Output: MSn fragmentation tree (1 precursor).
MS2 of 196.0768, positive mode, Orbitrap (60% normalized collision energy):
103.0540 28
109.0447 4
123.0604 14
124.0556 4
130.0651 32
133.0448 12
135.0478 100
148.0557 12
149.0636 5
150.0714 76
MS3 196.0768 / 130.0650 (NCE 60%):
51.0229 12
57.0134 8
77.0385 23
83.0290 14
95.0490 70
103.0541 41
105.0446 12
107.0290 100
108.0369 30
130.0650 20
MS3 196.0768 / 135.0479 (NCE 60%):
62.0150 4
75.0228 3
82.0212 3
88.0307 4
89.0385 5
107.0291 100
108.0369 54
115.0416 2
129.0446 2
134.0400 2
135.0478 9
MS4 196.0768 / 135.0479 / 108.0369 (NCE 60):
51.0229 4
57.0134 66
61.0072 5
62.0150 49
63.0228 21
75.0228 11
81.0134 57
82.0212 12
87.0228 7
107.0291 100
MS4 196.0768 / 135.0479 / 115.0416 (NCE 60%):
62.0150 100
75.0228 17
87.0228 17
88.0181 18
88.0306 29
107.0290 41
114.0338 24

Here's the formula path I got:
C10H11FNO2+, minus CH3FO2 gives C9H8N+
C10H11FNO2+, minus C2H5O2 gives C8H6FN+, minus CHN gives C7H5F+
C10H11FNO2+, minus C2H5O2 gives C8H6FN+, minus FH gives C8H5N+
ADDUCT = [M+H]+
FORMULA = C10H10FNO2
SMILES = O=C(O)C1CCNc2cc(F)ccc21
